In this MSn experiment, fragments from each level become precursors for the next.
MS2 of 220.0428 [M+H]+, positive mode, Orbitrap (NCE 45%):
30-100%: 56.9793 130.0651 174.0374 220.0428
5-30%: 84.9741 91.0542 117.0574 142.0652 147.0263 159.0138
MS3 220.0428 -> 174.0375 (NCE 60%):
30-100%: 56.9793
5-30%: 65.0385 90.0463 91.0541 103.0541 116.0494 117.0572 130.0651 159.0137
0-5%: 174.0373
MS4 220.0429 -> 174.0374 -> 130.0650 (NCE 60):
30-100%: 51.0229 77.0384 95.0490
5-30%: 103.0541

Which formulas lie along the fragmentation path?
C11H10NO2S+ -(CH2O2)-> C10H8NS+ -(CS)-> C9H8N+
Deduce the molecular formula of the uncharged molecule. C11H9NO2S. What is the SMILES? Cc1ccc(-c2nc(C(=O)O)cs2)cc1.
